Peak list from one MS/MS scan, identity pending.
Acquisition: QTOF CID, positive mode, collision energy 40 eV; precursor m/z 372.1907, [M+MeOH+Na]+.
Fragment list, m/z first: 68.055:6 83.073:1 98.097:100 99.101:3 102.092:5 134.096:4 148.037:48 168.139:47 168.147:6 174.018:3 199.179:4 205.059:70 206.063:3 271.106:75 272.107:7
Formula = C17H23N3O3
Smiles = COc1cc(C)cc(CNC(=O)NC2CC(=O)N(C3CC3)C2)c1
